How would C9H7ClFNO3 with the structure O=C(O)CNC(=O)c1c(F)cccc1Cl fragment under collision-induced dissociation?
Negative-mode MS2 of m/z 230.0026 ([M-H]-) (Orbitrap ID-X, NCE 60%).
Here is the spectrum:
100.0035(314) <C3H2NO3->
72.0086(60) <C2H2NO2->
56.0137(149) <C2H2NO->
41.9981(999) <CNO->
